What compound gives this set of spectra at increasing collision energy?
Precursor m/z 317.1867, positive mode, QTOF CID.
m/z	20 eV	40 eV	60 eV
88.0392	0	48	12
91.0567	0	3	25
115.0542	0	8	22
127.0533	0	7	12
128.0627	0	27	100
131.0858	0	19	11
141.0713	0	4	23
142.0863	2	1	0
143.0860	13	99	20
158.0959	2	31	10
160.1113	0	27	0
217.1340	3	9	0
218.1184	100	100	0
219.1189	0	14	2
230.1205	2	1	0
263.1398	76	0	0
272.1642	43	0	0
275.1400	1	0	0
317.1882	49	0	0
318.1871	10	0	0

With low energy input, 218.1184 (C13H16NO2+) is the prominent product ion; with high energy input, 128.0627 (C10H8+) is.
{"adduct": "[M+H]+", "fragments": "272.1642 C17H22NO2+, 263.1398 C14H19N2O3+, 218.1184 C13H16NO2+, 160.1113 C11H14N+, 158.0959 C11H12N+, 143.0860 C11H11+, 141.0713 C11H9+, 131.0858 C10H11+", "formula": "C18H24N2O3", "smiles": "NC(=O)C1(c2ccccc2)CCN(C(=O)COCC2CC2)CC1", "name": "1-[2-(cyclopropylmethoxy)acetyl]-4-phenylpiperidine-4-carboxamide"}
